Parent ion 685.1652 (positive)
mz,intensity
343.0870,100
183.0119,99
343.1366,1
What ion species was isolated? [2M+H]+. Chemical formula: C16H14N4O3S. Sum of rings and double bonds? 12. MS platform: Bruker timsTOF Pro 2. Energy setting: stepped 20/40/60 eV. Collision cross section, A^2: 238.3.
